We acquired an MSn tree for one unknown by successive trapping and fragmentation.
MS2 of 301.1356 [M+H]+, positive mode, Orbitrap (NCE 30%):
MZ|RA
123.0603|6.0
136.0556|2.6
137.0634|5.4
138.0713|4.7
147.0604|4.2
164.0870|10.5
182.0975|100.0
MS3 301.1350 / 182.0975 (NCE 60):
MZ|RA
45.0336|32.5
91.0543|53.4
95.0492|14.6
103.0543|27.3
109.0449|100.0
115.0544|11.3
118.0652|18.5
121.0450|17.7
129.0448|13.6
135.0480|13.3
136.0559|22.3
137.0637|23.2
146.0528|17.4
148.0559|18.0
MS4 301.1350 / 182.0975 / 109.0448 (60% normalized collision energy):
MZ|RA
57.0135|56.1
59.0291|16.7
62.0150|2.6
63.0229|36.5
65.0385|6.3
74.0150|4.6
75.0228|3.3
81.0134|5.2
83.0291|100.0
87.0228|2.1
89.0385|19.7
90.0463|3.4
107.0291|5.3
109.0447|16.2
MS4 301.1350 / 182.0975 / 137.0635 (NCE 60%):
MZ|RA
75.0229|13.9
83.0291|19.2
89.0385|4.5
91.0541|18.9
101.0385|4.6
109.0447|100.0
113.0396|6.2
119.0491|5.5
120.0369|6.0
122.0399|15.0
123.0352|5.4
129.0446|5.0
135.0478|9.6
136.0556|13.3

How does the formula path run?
C17H18FN2O2+, minus C7H5NO gives C10H13FNO+, minus C3H7NO gives C7H6F+
C17H18FN2O2+, minus C7H5NO gives C10H13FNO+, minus C2H5O gives C8H8FN+
{"formula": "C17H17FN2O2", "smiles": "O=C(Nc1ccccc1)N1CCOC(c2ccc(F)cc2)C1"}
